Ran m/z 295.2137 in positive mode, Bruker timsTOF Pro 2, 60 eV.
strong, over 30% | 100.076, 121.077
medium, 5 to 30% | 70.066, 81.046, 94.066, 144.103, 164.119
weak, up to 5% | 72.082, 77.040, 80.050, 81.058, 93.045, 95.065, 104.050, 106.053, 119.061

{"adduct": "[M+H]+", "formula": "C15H26N4O2", "name": "1-(morpholin-4-yl)-3-[4-(1H-pyrazol-5-yl)piperidin-1-yl]propan-2-ol", "smiles": "C1CN(CC(O)CN2CCC(c3ccn[nH]3)CC2)CCO1"}
